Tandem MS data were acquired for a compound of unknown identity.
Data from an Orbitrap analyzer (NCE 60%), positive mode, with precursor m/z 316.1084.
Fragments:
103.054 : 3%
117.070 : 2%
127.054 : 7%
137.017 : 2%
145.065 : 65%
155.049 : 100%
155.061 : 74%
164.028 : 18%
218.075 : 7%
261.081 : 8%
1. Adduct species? [M+H]+
2. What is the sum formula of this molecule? C19H13N3O2
3. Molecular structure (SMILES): c1ccc2ccc(C(=O)Nc3nnc(-c4ccccc4)o3)cc2c1
